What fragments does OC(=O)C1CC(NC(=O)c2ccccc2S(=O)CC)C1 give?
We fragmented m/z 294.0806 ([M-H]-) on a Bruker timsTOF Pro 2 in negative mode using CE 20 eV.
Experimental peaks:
- +++, over 30%: 150.002 [C7H4NOS-] 248.039 [C12H10NO3S-] 265.042 [C12H11NO4S-]
- ++, 5 to 30%: 204.049 [C11H10NOS-] 294.081 [C14H16NO4S-]
Collision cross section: 172.4
